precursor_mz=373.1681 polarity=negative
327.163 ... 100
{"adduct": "[M+HCOO]-", "formula": "C18H21FN4O", "precursor_ion": "C19H22FN4O3-", "neutral_losses": "CH2O2 (formic acid from the adduct) to 327.163", "smiles": "CCc1ncc(NC(=O)N2CCC(Cc3ccc(F)cc3)C2)cn1", "name": "N-(2-ethylpyrimidin-5-yl)-3-[(4-fluorophenyl)methyl]pyrrolidine-1-carboxamide", "instrument": "Orbitrap ID-X", "collision_energy": "NCE 15"}
